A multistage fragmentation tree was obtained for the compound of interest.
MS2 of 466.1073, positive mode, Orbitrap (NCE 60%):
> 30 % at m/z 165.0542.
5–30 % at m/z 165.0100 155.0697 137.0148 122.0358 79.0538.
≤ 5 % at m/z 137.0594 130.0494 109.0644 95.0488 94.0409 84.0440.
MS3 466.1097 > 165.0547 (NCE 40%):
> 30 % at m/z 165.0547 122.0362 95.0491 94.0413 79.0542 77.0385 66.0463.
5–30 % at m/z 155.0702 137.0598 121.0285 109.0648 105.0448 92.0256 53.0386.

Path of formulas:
C22H25ClNO6S+ -(C13H16ClNO3S)-> C9H9O3+
Which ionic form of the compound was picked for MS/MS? [M+H]+
What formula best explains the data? C22H24ClNO6S
Propose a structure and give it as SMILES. COc1ccc(C(=O)CC(SCC(NC(C)=O)C(=O)O)c2ccc(Cl)cc2)cc1OC
